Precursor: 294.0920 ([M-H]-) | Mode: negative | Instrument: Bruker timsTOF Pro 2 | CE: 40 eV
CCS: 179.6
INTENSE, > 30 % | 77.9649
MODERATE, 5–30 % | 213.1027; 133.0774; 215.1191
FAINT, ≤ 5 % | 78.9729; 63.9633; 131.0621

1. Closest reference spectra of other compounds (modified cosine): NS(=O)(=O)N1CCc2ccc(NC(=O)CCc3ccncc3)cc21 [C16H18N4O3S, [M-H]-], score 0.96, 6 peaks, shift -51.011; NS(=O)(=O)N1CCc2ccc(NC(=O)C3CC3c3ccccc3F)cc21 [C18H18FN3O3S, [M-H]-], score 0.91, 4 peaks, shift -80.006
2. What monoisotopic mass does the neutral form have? 295.0991
3. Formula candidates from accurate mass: C13H17N3O3S (+0.7 ppm), C10H15F6NO2 (-4.8 ppm), C13H17F4NS (-8.5 ppm), C10H19Cl2N5O (+8.8 ppm); 36 CHNOPSFCl formulas within 10 ppm
4. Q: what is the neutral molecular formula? C13H17N3O3S
5. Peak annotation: 215.1191 C13H15N2O-, 213.1027 C13H13N2O-, 133.0774 C8H9N2-, 78.9729 HNO2S-, 77.9649 NO2S-
6. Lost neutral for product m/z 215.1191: HNO2S
7. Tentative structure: CC1CC1C(=O)Nc1ccc2c(c1)N(S(N)(=O)=O)CC2
